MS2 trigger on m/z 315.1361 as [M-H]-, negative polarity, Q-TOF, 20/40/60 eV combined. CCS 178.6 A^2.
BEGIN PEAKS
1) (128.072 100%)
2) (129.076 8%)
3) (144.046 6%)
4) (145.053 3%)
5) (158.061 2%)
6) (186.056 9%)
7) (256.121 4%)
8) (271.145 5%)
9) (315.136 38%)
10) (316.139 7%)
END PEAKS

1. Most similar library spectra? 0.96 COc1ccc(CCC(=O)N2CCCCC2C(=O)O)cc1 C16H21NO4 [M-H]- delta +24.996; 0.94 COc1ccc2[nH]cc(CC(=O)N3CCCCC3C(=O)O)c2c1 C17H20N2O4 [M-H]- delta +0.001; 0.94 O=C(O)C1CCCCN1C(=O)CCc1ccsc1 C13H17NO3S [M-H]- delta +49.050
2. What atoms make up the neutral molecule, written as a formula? C17H20N2O4
3. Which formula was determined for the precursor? C17H19N2O4-
4. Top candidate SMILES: COc1ccc2[nH]cc(CC(=O)N3CCC(C)(C(=O)O)C3)c2c1
